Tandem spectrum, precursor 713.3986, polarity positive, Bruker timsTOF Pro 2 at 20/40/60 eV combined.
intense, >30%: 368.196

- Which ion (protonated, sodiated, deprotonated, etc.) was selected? [2M+Na]+
- Elemental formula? C19H27N3O3
